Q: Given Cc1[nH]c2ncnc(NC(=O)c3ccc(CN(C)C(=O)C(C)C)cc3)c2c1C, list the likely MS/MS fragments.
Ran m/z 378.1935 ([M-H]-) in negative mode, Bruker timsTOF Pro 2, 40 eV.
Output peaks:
strong (>30%): 144.057 187.063 378.195
medium (5-30%): 134.073 160.052 258.126 351.184
weak (<5%): 100.077 119.062 143.049 160.075 278.119
